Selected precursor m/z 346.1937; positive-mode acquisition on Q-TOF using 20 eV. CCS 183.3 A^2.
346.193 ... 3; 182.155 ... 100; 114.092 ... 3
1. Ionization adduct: [M+H]+
2. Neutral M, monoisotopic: 345.1853
3. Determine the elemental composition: C19H24FN3O2
4. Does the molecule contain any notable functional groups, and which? tertiary amine, benzene ring, aryl fluoride
5. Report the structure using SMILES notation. Fc1ccccc1-c1noc(CN(CC2CCCO2)C2CCCC2)n1
6. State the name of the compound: N-{[3-(2-fluorophenyl)-1,2,4-oxadiazol-5-yl]methyl}-N-[(oxolan-2-yl)methyl]cyclopentanamine
